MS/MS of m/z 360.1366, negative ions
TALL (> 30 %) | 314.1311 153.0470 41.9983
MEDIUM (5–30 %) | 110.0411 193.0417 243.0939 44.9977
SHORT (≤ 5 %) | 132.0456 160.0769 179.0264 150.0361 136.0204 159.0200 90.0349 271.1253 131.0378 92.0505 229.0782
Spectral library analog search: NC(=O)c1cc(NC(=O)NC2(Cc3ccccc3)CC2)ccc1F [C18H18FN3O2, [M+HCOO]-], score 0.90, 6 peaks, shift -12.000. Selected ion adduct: [M+HCOO]-. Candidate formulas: C8H20F2N7O2P (-0.1 ppm), C17H18FN3O2 (+0.3 ppm), C18H22NO2P (-1.3 ppm); 18 CHNOPSFCl formulas within 5 ppm. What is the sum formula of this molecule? C17H18FN3O2. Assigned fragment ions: 314.1311 C17H17FN3O2-; 243.0939 C14H12FN2O-; 193.0417 C9H6FN2O2-; 153.0470 C7H6FN2O-; 132.0456 C8H6NO-; 110.0411 C6H5FN-; 41.9983 CNO-. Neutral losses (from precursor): CH2O2 (formic acid from the adduct) to 314.1311. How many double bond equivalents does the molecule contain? 10. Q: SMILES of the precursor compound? CCN(CC(=O)Nc1ccc(F)c(C(N)=O)c1)c1ccccc1. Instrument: Orbitrap ID-X, MSn scans merged into one pseudo-MS2. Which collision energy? stepped or merged NCE 15/20/40/60.
